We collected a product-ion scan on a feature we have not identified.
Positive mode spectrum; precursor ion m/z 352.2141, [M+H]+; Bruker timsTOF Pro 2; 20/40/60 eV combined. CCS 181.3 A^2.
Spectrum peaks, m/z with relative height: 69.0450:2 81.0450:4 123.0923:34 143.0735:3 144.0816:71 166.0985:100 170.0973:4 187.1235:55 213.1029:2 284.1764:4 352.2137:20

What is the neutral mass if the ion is [M+H]+? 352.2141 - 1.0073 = 351.2068 Da.
Neutral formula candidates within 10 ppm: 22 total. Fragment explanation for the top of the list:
C17H26FN5O2 -0.7 ppm, 98%
C18H30N3O2P -2.1 ppm, 98%
C20H25N5O +2.6 ppm, 100%
Result: C20H25N5O explains the most MS/MS signal at +2.6 ppm, RDBE 11.
Main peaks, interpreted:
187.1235 C12H15N2+, loss of C8H11N3O
166.0985 C8H12N3O+, loss of C12H14N2
144.0816 C10H10N+, loss of C10H16N4O
123.0923 C7H11N2+, loss of C13H15N3O
81.0450 C4H5N2+, loss of C16H21N3O
Here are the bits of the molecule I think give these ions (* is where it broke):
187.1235 *N1CCCn2c(cc3ccccc32)C1
166.0985 *C(=O)NCC(C)Cn1cccn1
123.0923 *CC(C)Cn1cccn1
81.0450 *Cn1cccn1
This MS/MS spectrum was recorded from CC(CNC(=O)N1CCCn2c(cc3ccccc32)C1)Cn1cccn1, which has the formula C20H25N5O.
